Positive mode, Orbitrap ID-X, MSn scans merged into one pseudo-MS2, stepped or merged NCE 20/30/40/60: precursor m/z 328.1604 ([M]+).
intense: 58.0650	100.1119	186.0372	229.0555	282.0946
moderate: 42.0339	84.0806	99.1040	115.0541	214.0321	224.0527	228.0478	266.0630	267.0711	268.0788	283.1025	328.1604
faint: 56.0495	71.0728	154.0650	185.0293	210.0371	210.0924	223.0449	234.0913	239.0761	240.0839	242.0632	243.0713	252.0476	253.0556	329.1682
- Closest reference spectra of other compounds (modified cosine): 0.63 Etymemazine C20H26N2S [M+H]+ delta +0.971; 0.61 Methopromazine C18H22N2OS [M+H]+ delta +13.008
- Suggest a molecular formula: C19H24N2OS
- Major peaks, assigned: 229.0555 C13H11NOS+; 100.1119 C6H14N+; 58.0650 C3H8N+
- What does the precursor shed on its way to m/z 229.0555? C6H13N
- Which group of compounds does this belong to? Organoheterocyclic compounds > Benzothiazines > Phenothiazines
- Any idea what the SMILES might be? COc1ccc2c(c1)N(CC(C)CN(C)C)c1ccccc1S2
- Compound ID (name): Levomepromazine
